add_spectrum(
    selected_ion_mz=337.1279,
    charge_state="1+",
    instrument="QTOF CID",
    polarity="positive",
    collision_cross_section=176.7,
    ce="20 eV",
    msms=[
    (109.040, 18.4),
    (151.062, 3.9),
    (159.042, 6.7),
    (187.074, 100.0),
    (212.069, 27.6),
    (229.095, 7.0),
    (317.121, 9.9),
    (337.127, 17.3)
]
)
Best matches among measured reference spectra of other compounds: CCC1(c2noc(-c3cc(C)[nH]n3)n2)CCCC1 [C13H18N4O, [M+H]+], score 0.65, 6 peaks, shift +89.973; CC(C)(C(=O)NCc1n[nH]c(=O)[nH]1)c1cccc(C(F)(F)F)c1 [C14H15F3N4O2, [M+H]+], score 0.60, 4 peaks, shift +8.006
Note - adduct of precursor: [M+H]+
Formula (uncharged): C16H15F3N4O
Output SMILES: Cc1cc(-c2nc(C(C)(C)c3cccc(C(F)(F)F)c3)no2)n[nH]1
